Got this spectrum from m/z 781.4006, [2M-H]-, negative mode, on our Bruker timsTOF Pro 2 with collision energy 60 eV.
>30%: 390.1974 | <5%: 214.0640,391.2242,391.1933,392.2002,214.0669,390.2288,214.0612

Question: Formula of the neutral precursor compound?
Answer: C19H29N5O2S
